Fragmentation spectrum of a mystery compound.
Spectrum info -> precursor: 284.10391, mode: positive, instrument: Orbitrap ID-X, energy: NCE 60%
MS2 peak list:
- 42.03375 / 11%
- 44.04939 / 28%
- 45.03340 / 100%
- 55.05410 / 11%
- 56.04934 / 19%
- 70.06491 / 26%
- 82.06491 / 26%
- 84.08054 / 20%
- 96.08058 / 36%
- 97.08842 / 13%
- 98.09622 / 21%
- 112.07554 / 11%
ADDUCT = [M+H]+
FORMULA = C14H18ClNO3
NAME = 1-[4-(2-chlorophenoxy)piperidin-1-yl]-2-methoxyethan-1-one
SMILES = COCC(=O)N1CCC(Oc2ccccc2Cl)CC1
